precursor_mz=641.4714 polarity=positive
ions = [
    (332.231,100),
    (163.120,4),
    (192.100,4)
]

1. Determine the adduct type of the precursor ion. [2M+Na]+
2. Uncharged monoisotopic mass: 309.2416
3. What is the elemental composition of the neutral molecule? C17H31N3O2
4. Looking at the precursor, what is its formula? C34H62N6NaO4+
5. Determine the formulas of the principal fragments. 332.231 C17H31N3NaO2+; 192.100 C9H15NNaO2+; 163.120 C8H16N2Na+
6. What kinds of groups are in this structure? methoxy, tertiary amine, urea, piperidine
7. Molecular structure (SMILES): COCCC1(CNC(=O)NC2CCN(C3CC3)CC2)CCC1
8. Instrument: Bruker timsTOF Pro 2
9. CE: stepped 20/40/60 eV
10. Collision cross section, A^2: 266.4
